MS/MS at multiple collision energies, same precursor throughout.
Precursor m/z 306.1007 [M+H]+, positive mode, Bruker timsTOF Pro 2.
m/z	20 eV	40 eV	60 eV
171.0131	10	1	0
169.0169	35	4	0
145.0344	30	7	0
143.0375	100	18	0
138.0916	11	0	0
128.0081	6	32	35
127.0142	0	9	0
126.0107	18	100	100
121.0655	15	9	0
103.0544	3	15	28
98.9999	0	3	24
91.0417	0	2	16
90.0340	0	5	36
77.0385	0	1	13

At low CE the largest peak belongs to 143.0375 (C6H8ClN2+); by high CE, 126.0107 (C6H5ClN+) is largest.
1. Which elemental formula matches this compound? C15H16ClN3O2
2. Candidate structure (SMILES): O=C(NCc1ccc(Cl)cn1)NC(CO)c1ccccc1
3. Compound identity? 3-[(5-chloropyridin-2-yl)methyl]-1-[(1S)-2-hydroxy-1-phenylethyl]urea
